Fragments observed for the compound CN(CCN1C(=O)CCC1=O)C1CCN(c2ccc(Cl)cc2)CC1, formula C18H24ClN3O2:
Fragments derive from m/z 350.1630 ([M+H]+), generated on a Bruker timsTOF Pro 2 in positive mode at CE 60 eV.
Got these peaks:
138.0112 | 100 (C7H5ClN+); 140.0270 | 74 (C7H7ClN+); 111.0004 | 50 (C6H4Cl+); 166.0424 | 45 (C9H9ClN+); 194.0736 | 31 (C11H13ClN+); 130.0657 | 18 (C9H8N+); 179.0499 | 16; 152.0268 | 16 (C8H7ClN+); 158.0969 | 14 (C11H12N+); 178.0424 | 12 (C10H9ClN+); 131.0730 | 10 (C9H9N+); 117.0581 | 8 (C8H7N+); 153.0343 | 8; 159.1054 | 8 (C11H13N+); 144.0812 | 6 (C10H10N+); 104.0499 | 6 (C7H6N+)
